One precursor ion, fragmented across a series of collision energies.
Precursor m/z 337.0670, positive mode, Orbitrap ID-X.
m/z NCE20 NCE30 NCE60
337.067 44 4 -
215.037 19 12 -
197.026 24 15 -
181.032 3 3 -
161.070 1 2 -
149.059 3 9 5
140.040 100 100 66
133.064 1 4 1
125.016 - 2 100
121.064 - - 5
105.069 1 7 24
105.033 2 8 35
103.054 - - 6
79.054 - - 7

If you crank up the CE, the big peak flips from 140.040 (C6H8N2S+) to 125.016 (C5H5N2S+).
Q: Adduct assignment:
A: [M+H]+
Q: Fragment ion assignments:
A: 197.026 C9H9O3S+; 140.040 C6H8N2S+; 125.016 C5H5N2S+; 105.069 C8H9+; 105.033 C7H5O+
Q: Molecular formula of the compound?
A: C15H16N2O3S2
Q: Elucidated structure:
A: CSc1ccc(NS(=O)(=O)c2cccc3c2OCCC3)nc1
